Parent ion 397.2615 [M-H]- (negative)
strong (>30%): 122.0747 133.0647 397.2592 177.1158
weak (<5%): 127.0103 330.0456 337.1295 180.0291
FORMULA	C23H34N4O2
FRAGMENTS	177.1158 C9H13N4-, 133.0647 C9H9O-
SMILES	CCc1nc(C2CCN(C(=O)C(C)(C)c3ccc(OCC(C)C)cc3)CC2)n[nH]1
INSTRUMENT	Bruker timsTOF Pro 2
COLLISION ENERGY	60 eV
CCS	225.4
